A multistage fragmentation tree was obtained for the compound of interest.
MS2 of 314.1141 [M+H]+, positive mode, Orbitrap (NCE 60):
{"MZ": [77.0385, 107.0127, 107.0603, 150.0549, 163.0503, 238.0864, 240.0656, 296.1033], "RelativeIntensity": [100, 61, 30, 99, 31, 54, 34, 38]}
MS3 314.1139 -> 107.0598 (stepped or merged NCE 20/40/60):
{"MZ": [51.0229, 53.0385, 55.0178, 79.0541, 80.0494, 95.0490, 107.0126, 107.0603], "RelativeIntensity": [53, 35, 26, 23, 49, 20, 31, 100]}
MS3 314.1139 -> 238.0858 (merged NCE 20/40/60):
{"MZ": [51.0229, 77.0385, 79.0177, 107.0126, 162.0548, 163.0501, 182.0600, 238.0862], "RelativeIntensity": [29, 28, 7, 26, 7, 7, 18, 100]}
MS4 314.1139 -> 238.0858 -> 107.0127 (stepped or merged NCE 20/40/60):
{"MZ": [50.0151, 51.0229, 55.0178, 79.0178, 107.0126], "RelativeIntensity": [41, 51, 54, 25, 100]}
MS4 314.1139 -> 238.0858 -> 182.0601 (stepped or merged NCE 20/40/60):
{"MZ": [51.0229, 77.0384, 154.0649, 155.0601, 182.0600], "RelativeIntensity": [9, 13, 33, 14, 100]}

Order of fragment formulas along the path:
C16H16N3O4+ -(C10H9NO4)-> C6H7N2+
1. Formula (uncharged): C16H15N3O4
2. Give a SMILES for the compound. O=C(Nc1ccc2c(c1)OCCO2)c1cc2c(nn1)CCOC2
